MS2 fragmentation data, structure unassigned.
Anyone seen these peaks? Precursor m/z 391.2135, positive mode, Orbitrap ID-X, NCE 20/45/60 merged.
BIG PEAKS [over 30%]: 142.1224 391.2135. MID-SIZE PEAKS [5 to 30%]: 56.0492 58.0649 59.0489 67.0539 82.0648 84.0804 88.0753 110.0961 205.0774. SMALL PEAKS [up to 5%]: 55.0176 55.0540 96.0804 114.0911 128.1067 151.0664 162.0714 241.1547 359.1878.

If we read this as [M+H]+, the neutral should be 391.2135 - 1.0073 = 390.2062 Da.
Accurate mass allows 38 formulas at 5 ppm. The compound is C20H27FN4O3 (-1.3 ppm, 9 rings plus double bonds).
Fragments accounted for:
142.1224 C8H16NO+, loss of C12H12FN3O2
110.0961 C7H12N+, loss of C13H16FN3O3
88.0753 C4H10NO+, loss of C16H18FN3O2
84.0804 C5H10N+, loss of C15H18FN3O3
59.0489 C3H7O+, loss of C17H21FN4O2
Putative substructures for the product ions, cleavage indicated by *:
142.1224 *CC1CCCN1CCOC
110.0961 *CCN1CCCC1C*
88.0753 *CN(*)CCOC
59.0489 *CCOC
Assigned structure COCCN1CCCC1CNC(=O)CCc1nc(-c2ccc(C)c(F)c2)no1; molecular formula C20H27FN4O3.
